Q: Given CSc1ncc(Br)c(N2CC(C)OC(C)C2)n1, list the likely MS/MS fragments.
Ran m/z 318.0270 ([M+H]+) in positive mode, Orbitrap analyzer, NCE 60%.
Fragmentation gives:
74.0056 [22] / 79.0540 [23] = C6H7+ / 80.0492 [19] = C5H6N+ / 81.0570 [22] = C5H7N+ / 81.0696 [17] = C6H9+ / 108.0679 [16] /
146.9550 [72] / 158.9550 [19] = C4H4BrN2+ / 171.9503 [19] = C4H3BrN3+ / 180.0589 [19] = C8H10N3S+ / 202.9272 [35] = C5H4BrN2S+ / 211.9817 [21] = C7H7BrN3+ /
219.9538 [24] = C5H7BrN3S+ / 232.9741 [100] / 243.9537 [17] = C7H7BrN3S+ / 259.9850 [67] = C8H11BrN3S+
